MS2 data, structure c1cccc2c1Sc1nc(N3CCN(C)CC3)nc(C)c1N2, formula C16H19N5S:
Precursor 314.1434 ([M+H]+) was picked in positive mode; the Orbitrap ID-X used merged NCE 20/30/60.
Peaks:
**dominant (30-100%)** 257.0855 [C13H13N4S+] / 314.1436 [C16H20N5S+]
**intermediate (5-30%)** 79.0212 / 84.0807 [C5H10N+] / 173.0169 [C9H5N2S+] / 225.1138 [C13H13N4+]
**minor (0-5%)** 42.0339 [C2H4N+] / 58.0651 [C3H8N+] / 107.0854 / 135.0805 / 148.0215 / 230.0628 [C11H10N4S+]
